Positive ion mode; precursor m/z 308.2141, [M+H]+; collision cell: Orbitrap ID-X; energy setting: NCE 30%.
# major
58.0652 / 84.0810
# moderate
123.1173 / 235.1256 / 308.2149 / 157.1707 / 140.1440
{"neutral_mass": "307.2060", "precursor_ion": "C17H27FN3O+", "fragments": "123.1173 C9H15+; 84.0810 C5H10N+; 58.0652 C3H8N+", "diagnostic_ions": "84.0810 = tetrahydropyridinium (piperidine type)", "formula": "C17H26FN3O", "rdbe": "6", "groups": "secondary amine, urea, benzene ring, piperidine, aryl fluoride", "smiles": "CC1(C)CC(NC(=O)NCc2cccc(F)c2)CC(C)(C)N1"}
